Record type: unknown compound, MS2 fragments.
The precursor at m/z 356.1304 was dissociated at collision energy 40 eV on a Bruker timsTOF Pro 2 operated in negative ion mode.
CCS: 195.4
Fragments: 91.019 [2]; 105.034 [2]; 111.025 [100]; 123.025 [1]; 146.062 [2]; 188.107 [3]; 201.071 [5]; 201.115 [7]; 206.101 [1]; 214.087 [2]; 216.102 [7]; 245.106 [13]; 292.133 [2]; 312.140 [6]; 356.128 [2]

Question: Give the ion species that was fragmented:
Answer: [M-H]-
Question: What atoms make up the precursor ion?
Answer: C20H19FNO4-
Question: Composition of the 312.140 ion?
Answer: C19H19FNO2-
Question: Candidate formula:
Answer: C20H20FNO4
Question: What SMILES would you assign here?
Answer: O=C(O)C1CCN(C(=O)c2cccc(COc3cccc(F)c3)c2)CC1
Question: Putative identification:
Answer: 1-{3-[(3-fluorophenoxy)methyl]benzoyl}piperidine-4-carboxylic acid
